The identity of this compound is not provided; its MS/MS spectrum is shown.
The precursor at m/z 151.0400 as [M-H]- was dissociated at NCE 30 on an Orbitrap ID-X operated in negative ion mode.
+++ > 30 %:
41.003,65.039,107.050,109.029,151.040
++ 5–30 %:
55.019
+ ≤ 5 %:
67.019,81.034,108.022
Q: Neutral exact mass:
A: 152.0473
Q: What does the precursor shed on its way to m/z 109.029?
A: C2H2O
Q: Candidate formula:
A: C8H8O3
Q: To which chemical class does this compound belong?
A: Organic oxygen compounds > Organooxygen compounds > Carbonyl compounds
Q: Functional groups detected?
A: ketone, phenol, benzene ring
Q: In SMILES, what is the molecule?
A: CC(=O)c1cc(O)cc(O)c1
Q: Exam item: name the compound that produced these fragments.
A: 3',5'-Dihydroxyacetophenone
